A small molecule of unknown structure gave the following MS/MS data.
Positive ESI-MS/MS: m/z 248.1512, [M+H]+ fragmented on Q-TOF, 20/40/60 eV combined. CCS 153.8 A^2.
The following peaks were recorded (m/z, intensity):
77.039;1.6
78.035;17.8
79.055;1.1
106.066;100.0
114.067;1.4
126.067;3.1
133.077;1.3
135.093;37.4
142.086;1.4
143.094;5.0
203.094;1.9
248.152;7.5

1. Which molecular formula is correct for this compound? C12H17N5O
2. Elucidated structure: CC(NCc1nc(N(C)C)no1)c1ccccn1
